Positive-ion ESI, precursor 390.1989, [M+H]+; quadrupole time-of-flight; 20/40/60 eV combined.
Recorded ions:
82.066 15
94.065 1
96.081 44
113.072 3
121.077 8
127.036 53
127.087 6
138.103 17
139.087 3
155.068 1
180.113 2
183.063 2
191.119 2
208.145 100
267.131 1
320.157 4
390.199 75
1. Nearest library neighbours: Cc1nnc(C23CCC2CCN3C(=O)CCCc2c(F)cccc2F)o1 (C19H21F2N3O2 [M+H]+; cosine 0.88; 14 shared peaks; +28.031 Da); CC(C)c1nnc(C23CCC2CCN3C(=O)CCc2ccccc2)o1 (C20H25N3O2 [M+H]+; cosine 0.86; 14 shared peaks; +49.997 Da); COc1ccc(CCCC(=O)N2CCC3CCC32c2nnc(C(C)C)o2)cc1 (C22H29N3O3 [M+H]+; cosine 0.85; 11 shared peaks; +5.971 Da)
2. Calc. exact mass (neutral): 389.1915
3. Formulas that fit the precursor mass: C12H27F3N7O2P (+0.1 ppm), C21H25F2N3O2 (+0.4 ppm), C16H28F5N3S (-2.0 ppm), C13H24FN9O4 (-4.9 ppm); 74 CHNOPSFCl formulas within 10 ppm
4. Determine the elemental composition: C21H25F2N3O2
5. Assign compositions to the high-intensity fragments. 320.157 C17H20F2N3O+, 127.036 C7H5F2+, 113.072 C5H9N2O+, 96.081 C6H10N+, 82.066 C5H8N+
6. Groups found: amide; benzene ring; pyrrolidine; aryl fluoride
7. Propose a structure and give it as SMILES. CC(C)c1nnc(C23CCC2CCN3C(=O)CCCc2c(F)cccc2F)o1
